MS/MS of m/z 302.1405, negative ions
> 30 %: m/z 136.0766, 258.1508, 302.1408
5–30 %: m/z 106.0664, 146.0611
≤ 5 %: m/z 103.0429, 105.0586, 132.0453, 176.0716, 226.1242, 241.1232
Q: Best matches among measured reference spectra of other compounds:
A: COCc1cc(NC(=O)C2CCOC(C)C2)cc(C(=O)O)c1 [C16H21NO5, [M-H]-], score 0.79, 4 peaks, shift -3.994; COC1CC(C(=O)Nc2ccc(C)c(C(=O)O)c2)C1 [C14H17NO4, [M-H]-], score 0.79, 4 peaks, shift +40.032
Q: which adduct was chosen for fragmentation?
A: [M-H]-
Q: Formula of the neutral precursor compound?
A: C17H21NO4
Q: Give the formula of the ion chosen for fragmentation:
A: C17H20NO4-
Q: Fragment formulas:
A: 258.1508 C16H20NO2-; 226.1242 C15H16NO-; 146.0611 C9H8NO-; 136.0766 C8H10NO-; 106.0664 C7H8N-
Q: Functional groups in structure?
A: carboxylic acid; amide; methoxy; benzene ring
Q: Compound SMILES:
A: COCc1cc(NC(=O)CC2=CCCCC2)cc(C(=O)O)c1
Q: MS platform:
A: Bruker timsTOF Pro 2
Q: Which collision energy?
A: 20/40/60 eV combined
Q: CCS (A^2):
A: 179.7
